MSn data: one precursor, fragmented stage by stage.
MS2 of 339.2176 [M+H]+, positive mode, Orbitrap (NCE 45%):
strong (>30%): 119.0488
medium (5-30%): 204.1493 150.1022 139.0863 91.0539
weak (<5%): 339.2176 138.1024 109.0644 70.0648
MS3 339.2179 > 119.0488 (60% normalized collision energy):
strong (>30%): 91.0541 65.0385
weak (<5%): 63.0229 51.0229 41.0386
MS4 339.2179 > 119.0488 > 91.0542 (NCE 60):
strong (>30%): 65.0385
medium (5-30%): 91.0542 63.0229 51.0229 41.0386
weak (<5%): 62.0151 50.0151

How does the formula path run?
C20H27N4O+ -(C12H20N4)-> C8H7O+ -(CO)-> C7H7+
{"formula": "C20H26N4O", "smiles": "n1ccc(N2CCC(NC(=O)c3ccccc3C)CC2)nc1C(C)C", "name": "2-methyl-N-{1-[2-(propan-2-yl)pyrimidin-4-yl]piperidin-4-yl}benzamide"}
